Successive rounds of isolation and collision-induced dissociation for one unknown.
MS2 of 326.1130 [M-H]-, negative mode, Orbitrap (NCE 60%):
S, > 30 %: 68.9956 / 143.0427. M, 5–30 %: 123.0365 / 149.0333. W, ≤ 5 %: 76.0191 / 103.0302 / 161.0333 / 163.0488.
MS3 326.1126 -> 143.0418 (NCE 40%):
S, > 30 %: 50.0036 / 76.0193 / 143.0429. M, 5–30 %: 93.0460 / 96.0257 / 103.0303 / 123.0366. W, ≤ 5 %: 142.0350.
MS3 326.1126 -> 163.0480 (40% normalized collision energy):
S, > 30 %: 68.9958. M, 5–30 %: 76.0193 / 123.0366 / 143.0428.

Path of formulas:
C15H15F3N3O2- -(C9H10FNO2)-> C6H5F2N2-
C15H15F3N3O2- -(C9H9NO2)-> C6H6F3N2-
Proposed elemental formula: C15H16F3N3O2
Putative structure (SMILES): COc1ccc(CNC(=O)Cn2nc(C(F)(F)F)cc2C)cc1
